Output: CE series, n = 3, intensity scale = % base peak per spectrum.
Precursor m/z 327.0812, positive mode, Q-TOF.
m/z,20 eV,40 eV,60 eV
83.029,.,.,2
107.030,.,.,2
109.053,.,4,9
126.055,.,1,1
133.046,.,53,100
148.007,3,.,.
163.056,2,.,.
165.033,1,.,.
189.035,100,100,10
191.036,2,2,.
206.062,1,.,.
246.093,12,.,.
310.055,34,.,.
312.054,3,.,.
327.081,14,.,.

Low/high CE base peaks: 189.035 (C11H6FO2+) / 133.046 (C9H6F+).
Adduct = [M+H]+
Fragments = 310.055 C14H13FNO4S+; 246.093 C14H13FNO2+; 189.035 C11H6FO2+; 133.046 C9H6F+
Formula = C14H15FN2O4S
Smiles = NS(=O)(=O)CCCNC(=O)c1ccc(-c2ccccc2F)o1
